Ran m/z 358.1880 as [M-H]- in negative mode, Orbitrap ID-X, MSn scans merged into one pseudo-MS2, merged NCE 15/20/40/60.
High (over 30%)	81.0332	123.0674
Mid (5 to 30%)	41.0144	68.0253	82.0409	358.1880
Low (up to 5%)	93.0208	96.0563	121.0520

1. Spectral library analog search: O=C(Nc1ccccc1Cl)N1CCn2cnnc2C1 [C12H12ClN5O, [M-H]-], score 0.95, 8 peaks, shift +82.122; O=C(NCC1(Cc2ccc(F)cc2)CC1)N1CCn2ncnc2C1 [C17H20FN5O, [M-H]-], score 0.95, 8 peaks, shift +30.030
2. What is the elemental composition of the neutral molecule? C18H25N5O3
3. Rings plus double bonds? 9
4. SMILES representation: COc1ccc(CC(C)CNC(=O)N2CCn3cnnc3C2)cc1OC
